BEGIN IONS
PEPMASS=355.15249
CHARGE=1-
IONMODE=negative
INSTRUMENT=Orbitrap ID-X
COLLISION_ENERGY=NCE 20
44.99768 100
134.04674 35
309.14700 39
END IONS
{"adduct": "[M+HCOO]-", "neutral_mass": "310.1542", "formula": "C16H18N6O", "precursor_ion": "C17H19N6O3-", "smiles": "CC(NC(=O)CCn1cnc2c(N)ncnc21)c1ccccc1"}
